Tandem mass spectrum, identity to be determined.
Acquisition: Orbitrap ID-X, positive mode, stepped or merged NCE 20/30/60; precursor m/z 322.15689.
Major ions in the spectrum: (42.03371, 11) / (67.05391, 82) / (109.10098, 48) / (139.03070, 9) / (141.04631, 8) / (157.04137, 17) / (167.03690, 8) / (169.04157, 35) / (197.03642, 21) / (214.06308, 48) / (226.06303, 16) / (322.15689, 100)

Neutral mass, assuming [M+H]+: 322.15689 - 1.0073 = 321.1496 Da.
Of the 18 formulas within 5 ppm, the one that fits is C18H24ClNO2 (+0.2 ppm, RDBE 7).
How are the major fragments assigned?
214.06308 C10H13ClNO2+, loss of C8H12
197.03642 C10H10ClO2+, loss of C8H15N
169.04157 C9H10ClO+, loss of C9H15NO
109.10098 C8H13+, loss of C10H12ClNO2
67.05391 C5H7+, loss of C13H18ClNO2
So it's c1(OCC(=O)NCCC2=CCCCC2)cc(C)c(Cl)c(C)c1, which fits C18H24ClNO2.
